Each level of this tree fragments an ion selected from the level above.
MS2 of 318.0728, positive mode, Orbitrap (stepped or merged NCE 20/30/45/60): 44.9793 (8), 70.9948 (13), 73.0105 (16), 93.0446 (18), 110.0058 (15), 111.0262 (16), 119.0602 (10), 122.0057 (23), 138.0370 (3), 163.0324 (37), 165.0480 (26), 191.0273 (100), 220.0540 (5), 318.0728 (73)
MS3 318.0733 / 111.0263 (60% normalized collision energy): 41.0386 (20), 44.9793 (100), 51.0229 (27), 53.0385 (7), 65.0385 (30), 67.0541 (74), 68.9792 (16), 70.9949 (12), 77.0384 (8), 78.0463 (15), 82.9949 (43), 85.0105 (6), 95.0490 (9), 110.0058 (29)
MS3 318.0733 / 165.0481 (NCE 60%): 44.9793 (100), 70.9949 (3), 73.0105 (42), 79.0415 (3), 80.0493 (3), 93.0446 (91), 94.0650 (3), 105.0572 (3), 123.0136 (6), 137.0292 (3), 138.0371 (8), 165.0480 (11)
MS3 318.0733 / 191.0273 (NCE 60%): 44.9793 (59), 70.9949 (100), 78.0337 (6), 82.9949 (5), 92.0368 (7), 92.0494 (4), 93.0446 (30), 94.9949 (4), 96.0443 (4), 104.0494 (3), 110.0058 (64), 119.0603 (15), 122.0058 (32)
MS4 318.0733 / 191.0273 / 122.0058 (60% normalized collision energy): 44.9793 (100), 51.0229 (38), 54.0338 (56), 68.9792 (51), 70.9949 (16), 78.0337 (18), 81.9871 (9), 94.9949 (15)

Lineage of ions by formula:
C15H16N3OS2+, minus C9H9N3OS gives C6H7S+
C15H16N3OS2+, minus C7H7NOS gives C8H9N2S+
C15H16N3OS2+, minus C6H9NS gives C9H7N2OS+
adduct	[M+H]+
formula	C15H15N3OS2
smiles	Cc1nc(-n2cccc2)sc1C(=O)NCCc1ccsc1
